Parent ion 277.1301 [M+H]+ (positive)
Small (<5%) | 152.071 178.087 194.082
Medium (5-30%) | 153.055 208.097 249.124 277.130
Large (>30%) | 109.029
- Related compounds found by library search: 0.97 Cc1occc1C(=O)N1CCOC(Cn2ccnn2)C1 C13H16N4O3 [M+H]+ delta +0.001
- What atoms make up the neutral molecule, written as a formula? C13H16N4O3
- Fragment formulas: 208.097 C11H14NO3+; 194.082 C10H12NO3+; 153.055 C8H9O3+; 152.071 C8H10NO2+; 109.029 C6H5O2+
- Canonical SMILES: Cc1cc(C(=O)N2CCOC(Cn3ccnn3)C2)co1
- MS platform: Bruker timsTOF Pro 2
- Which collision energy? 20 eV
- Collision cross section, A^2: 159.7
